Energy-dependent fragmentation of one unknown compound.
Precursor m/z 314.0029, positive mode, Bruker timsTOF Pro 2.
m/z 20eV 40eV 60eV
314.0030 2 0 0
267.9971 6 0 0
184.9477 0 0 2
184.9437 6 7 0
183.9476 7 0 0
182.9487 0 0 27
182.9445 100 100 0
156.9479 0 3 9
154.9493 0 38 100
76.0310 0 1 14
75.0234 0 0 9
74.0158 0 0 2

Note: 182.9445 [C7H4BrO+] is the top peak at low CE, replaced by 154.9493 [C6H4Br+] once the energy is high.
adduct: [M+H]+
fragments: 182.9445 C7H4BrO+, 154.9493 C6H4Br+, 76.0310 C6H4+
formula: C12H12BrNO4
smiles: O=C(O)C1COCCN1C(=O)c1ccccc1Br
name: 4-(2-bromobenzoyl)morpholine-3-carboxylic acid
